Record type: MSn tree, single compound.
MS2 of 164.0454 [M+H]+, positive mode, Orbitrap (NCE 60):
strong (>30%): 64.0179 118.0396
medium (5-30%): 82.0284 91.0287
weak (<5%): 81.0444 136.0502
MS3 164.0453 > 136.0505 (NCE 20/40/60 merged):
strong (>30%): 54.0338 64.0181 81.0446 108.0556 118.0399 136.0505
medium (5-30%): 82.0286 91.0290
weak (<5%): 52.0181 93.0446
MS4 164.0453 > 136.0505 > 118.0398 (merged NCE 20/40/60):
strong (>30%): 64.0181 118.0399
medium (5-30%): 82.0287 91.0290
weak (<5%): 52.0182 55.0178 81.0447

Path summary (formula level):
C7H6N3O2+ -(CO)-> C6H6N3O+ -(H2O)-> C6H4N3+
1. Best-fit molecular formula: C7H5N3O2
2. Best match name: 7H-PYRROLO[2,3-D]PYRIMIDINE-4-CARBOXYLIC ACID
3. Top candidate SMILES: O=C(O)c1ncnc2[nH]ccc12
